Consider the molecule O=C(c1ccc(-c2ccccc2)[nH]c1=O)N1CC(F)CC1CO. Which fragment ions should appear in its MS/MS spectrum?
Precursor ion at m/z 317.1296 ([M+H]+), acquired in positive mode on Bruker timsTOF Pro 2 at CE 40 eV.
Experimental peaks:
82.066 3 C5H8N+
102.072 21 C5H9FN+
115.055 12 C6H8FO+
142.066 6
198.056 100
299.120 4 C17H16FN2O2+
Collision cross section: 172.6
